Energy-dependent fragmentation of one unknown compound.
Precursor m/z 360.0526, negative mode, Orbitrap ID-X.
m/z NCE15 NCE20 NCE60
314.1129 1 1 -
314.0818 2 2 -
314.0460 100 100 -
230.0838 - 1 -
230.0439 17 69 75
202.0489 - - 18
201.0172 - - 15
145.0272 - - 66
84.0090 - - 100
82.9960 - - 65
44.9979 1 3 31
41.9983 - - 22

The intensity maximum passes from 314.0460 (C14H11F3NO2S-) at low energy to 84.0090 (C3H2NO2-) at high energy.
In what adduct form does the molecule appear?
[M+HCOO]-
Fragment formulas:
314.0460 C14H11F3NO2S-, 230.0439 C10H7F3NO2-, 202.0489 C9H7F3NO-, 145.0272 C7H4F3-, 84.0090 C3H2NO2-, 82.9960 C4H3S-, 41.9983 CNO-
From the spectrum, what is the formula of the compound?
C14H12F3NO2S
Structure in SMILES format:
O=C(NCC(O)c1cccs1)c1cccc(C(F)(F)F)c1
